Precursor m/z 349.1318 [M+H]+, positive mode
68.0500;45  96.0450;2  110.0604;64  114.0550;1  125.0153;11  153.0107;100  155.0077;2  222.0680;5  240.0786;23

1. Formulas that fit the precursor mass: C18H21ClN2O3 (+1.3 ppm), C17H21N2O4P (+1.8 ppm), C14H19F3N4OS (+3.9 ppm), C10H26FN4O2PS2 (+7.6 ppm), C21H17FN2O2 (-8.3 ppm); 87 CHNOPSFCl formulas within 10 ppm
2. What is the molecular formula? C18H21ClN2O3
3. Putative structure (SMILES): Cc1noc(C)c1COC1CCN(C(=O)c2cccc(Cl)c2C)C1
4. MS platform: Bruker timsTOF Pro 2
5. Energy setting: 40 eV
6. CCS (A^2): 181.2
